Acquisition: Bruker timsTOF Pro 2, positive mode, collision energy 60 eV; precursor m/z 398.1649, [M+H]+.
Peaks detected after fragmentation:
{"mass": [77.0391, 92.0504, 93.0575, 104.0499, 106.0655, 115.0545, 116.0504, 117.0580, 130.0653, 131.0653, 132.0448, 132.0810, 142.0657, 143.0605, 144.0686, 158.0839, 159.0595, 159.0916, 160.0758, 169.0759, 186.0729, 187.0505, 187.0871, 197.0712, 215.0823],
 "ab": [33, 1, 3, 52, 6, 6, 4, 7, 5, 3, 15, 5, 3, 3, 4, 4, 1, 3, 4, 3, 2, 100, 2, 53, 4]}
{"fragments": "215.0823 C12H11N2O2+; 197.0712 C12H9N2O+; 187.0505 C10H7N2O2+; 144.0686 C9H8N2+; 77.0391 C6H5+", "diagnostic_ions": "77.0391 = phenyl", "formula": "C20H23N5O2S", "name": "1-(4-ethoxy-1-phenyl-1H-pyrazole-3-carbonyl)-4-(4-methyl-1,3-thiazol-2-yl)piperazine", "smiles": "CCOc1cn(-c2ccccc2)nc1C(=O)N1CCN(c2nc(C)cs2)CC1"}
